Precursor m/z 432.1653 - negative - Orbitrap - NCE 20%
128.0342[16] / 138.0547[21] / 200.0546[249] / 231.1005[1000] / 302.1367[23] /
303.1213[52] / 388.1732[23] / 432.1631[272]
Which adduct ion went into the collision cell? [M-H]-
Formulas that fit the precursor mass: C23H28FNO4S (+0.6 ppm), C22H27NO8 (-2.5 ppm), C17H30F3NO6S (-4.7 ppm); 75 CHNOPSFCl formulas within 5 ppm
From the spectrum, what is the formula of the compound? C22H27NO8
Ion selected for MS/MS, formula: C22H26NO8-
Which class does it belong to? Carboxylic acids and derivatives
Connectivity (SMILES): C(CCC(=O)O)(NC(=O)C(C)Oc1ccc2c(CCCC)cc(=O)oc2c1C)C(=O)O
Library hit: EiM07-16994
